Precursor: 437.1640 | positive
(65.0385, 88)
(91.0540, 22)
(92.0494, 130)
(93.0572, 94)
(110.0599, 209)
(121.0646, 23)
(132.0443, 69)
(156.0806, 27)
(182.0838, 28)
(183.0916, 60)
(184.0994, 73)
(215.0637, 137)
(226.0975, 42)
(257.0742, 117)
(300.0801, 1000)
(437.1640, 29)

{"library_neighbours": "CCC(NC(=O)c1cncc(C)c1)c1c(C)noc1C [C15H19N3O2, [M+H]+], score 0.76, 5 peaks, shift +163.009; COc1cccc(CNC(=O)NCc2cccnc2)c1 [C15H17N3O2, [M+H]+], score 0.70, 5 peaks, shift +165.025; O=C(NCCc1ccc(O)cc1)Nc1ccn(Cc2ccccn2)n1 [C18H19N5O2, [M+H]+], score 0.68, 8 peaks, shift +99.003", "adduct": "[M+H]+", "neutral_mass": "436.1569", "formula": "C23H24N4O3S", "fragments": "300.0801 C15H14N3O2S+; 257.0742 C14H13N2OS+; 92.0494 C6H6N+", "rdbe": "14", "smiles": "COc1ccccc1CNC(=O)CSc1nc(=O)n(Cc2ccccn2)c2c1CCC2", "instrument": "Orbitrap ID-X, MSn scans merged into one pseudo-MS2", "collision_energy": "merged NCE 15/20/40/60"}
